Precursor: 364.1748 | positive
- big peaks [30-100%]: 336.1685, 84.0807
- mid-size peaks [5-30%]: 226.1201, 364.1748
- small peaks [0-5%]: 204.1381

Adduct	[M+Na]+
Formula	C18H23N5O2
Fragments	336.1685 C18H23N3NaO2+, 226.1201 C13H17NNaO+, 84.0807 C5H10N+
Groups	amide, piperidine, alkyne
Smiles	C#CCCC1(CCC(=O)N2CCCCC2c2noc(C3CC3)n2)N=N1
Instrument	Bruker timsTOF Pro 2
Collision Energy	20/40/60 eV combined
Ccs	183.7
